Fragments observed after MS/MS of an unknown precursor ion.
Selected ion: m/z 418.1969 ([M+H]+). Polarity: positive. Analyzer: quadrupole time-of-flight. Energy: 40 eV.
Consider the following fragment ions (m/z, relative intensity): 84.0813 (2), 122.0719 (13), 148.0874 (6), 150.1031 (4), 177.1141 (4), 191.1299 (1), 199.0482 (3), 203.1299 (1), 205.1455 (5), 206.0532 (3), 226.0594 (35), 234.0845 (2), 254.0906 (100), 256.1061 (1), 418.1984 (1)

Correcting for [M+H]+, the parent compound comes out at 418.1969 - 1.0073 = 417.1896 Da.
Candidates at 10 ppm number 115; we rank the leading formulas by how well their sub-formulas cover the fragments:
C15H28FN9S2 +0.7 ppm, 100%
C21H27N3O6 -0.9 ppm, 100%
C17H23F4N7O -1.0 ppm, 100%
C16H28ClN7O4 +1.2 ppm, 100%
C20H22F3N7 +1.8 ppm, 100%
Although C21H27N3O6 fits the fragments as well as C20H22F3N7 does, the formula is C20H22F3N7 (+1.8 ppm, RDBE 12).
Formulas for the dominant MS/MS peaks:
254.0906 C12H11F3N3+, loss of C8H12N4
226.0594 C10H7F3N3+, loss of C10H16N4
206.0532 C10H6F2N3+, loss of C10H17FN4
205.1455 C11H17N4+, loss of C9H6F3N3
199.0482 C9H6F3N2+, loss of C11H17N5
177.1141 C9H13N4+, loss of C11H10F3N3
150.1031 C8H12N3+, loss of C12H11F3N4
148.0874 C8H10N3+, loss of C12H13F3N4
122.0719 C6H8N3+, loss of C14H15F3N4
Answer: C20H22F3N7, FC(F)(F)c1nc(NCCCN2CCN(c3ncccn3)CC2)c2ccccc2n1
